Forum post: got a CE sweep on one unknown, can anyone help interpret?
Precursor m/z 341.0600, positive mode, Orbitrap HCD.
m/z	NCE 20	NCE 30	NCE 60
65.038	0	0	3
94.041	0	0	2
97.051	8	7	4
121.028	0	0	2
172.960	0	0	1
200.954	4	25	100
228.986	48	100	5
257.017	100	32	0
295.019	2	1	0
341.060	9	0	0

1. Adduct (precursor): [M+H]+
2. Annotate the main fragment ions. 257.017 C11H14BrO2+, 228.986 C9H10BrO2+
3. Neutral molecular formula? C13H17BrN4O2
4. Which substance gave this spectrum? N-(3-bromo-4,5-diethoxybenzyl)-1H-1,2,4-triazol-3-amine
5. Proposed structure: CCOc1cc(CNc2ncn[nH]2)cc(Br)c1OCC
